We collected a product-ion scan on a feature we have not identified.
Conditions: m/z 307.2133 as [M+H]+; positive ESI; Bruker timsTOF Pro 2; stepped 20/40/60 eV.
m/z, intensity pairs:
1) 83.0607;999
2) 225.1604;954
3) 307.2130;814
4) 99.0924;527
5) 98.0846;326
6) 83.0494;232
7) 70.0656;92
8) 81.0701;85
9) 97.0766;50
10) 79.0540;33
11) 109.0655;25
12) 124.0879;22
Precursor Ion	C16H27N4O2+
Formula	C16H26N4O2
Name	1-[4-methyl-3-(1-methyl-1H-imidazol-2-yl)piperazin-1-yl]-3-(oxolan-3-yl)propan-1-one
Smiles	CN1CCN(C(=O)CCC2CCOC2)CC1c1nccn1C
